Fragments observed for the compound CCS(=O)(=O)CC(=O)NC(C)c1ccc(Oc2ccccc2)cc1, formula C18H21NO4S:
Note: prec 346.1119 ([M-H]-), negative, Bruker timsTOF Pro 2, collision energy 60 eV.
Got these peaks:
78.9871|100
63.9632|38
77.9785|13
107.0167|2
Ion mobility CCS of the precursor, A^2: 190.1
